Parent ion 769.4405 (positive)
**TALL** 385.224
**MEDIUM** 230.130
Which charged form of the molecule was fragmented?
[2M+H]+
neutral_monoisotopic_mass:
384.2161
Deduce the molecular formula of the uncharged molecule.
C21H28N4O3
Report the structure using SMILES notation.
Cn1c(C(C)(C)C)nc2cc(NC(=O)C(=O)N3CCOC4(CCC4)C3)ccc21
Which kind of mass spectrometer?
Bruker timsTOF Pro 2
Which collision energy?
60 eV
CCS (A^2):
278.6
